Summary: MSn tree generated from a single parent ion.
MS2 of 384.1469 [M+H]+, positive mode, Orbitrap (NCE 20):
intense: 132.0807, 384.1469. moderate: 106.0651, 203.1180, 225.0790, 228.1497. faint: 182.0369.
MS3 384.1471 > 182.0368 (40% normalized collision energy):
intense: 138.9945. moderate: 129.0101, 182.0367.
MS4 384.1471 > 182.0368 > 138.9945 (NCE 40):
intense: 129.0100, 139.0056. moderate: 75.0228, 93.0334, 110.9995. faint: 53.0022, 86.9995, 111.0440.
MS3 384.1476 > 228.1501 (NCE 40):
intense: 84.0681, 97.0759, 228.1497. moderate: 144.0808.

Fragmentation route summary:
C21H23ClN3O2+ -(C12H14N2O)-> C9H9ClNO+ -(C2H5N)-> C7H4ClO+
C21H23ClN3O2+ -(C7H5ClO2)-> C14H18N3+
- What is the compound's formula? C21H22ClN3O2
- Proposed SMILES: O=C1Nc2ccccc2CCC1N1CCN(C(=O)c2cccc(Cl)c2)CC1
